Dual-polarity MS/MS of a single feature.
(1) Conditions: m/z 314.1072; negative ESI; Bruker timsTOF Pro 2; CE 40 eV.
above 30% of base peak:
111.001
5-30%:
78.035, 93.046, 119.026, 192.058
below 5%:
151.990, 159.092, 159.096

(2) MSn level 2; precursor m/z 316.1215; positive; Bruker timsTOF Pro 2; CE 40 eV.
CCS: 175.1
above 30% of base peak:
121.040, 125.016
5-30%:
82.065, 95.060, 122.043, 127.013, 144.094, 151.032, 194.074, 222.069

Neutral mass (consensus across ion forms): 315.1145 from 314.1072 as [M-H]-; 315.1142 from 316.1215 as [M+H]+
formula	C17H18ClN3O
fragments	from the [M+H]+ precursor, 222.069 C12H13ClNO+, 151.032 C9H8Cl+, 125.016 C7H6Cl+, 121.040 C6H5N2O+, 95.060 C5H7N2+
smiles	O=C(Nc1ccncc1)N1CCCCC1c1ccc(Cl)cc1
